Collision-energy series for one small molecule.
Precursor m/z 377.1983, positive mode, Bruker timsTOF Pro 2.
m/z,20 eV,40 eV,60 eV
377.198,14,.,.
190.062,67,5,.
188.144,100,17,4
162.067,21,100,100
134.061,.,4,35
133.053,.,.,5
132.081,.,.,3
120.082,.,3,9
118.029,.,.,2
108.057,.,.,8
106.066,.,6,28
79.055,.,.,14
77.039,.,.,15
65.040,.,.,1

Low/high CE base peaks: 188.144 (C13H18N+) / 162.067 (C8H8N3O+).
ADDUCT: [M+H]+
FRAGMENTS: 190.062 C9H8N3O2+; 188.144 C13H18N+; 162.067 C8H8N3O+; 134.061 C8H8NO+; 106.066 C7H8N+; 79.055 C6H7+; 77.039 C6H5+
FORMULA: C22H24N4O2
SMILES: Cc1[nH]c2ccnn2c(=O)c1CC(=O)N1c2ccccc2C2(C)CCCCC12
